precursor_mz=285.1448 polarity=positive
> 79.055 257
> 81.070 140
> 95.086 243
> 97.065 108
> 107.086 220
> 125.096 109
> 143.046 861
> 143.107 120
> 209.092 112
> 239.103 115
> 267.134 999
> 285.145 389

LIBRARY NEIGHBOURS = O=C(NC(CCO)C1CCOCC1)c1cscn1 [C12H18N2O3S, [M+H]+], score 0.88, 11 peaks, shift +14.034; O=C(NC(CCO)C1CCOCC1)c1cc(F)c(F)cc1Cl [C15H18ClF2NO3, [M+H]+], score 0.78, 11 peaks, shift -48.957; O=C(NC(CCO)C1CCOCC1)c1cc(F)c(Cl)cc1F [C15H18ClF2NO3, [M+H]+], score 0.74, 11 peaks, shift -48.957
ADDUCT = [M+H]+
CANDIDATE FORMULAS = C13H20N2O5 (+1.1 ppm), C13H20F4O2 (-8.5 ppm), C17H20N2S (+9.9 ppm); 23 CHNOPSFCl formulas within 10 ppm
FORMULA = C13H20N2O5
NEUTRAL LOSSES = H2O (water) to 267.134
GROUPS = amide, alcohol, methoxy
SMILES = c1c(OC)noc1C(=O)NC(CCO)C1CCOCC1
NAME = N-[3-hydroxy-1-(oxan-4-yl)propyl]-3-methoxy-1,2-oxazole-5-carboxamide
INSTRUMENT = Bruker timsTOF Pro 2
COLLISION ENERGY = 20 eV
CCS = 165.2
